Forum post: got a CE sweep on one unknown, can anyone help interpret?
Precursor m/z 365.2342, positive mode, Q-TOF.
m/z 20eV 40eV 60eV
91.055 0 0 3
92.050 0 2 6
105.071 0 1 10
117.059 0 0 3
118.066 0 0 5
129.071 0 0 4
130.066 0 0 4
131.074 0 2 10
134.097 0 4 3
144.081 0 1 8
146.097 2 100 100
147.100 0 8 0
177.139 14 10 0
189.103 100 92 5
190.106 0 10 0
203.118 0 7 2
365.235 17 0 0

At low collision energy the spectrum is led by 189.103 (C11H13N2O+); at high energy, 146.097 (C10H12N+) takes over.
{"adduct": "[M+H]+", "fragments": "189.103 C11H13N2O+, 177.139 C11H17N2+, 146.097 C10H12N+, 105.071 C8H9+", "formula": "C22H28N4O", "name": "4-[(pyridin-3-yl)methyl]-N-[(5,6,7,8-tetrahydroquinolin-2-yl)methyl]piperidine-1-carboxamide", "smiles": "O=C(NCc1ccc2c(n1)CCCC2)N1CCC(Cc2cccnc2)CC1"}
